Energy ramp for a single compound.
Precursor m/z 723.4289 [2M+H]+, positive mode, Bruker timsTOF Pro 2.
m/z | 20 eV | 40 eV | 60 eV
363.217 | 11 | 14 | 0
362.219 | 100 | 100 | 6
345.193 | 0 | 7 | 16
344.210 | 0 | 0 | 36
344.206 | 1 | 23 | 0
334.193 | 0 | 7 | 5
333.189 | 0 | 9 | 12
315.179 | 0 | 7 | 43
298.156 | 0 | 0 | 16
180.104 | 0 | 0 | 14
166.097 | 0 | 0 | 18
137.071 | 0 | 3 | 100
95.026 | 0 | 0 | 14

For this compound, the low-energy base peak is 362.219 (C18H28N5O3+) and the high-energy base peak is 137.071 (C7H9N2O+).
- Which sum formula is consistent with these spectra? C18H27N5O3
- Suggested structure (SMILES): CC(C)n1cc(C(=O)NCC23CC(C(N)=O)(C2)C2(CCNCC2)O3)cn1
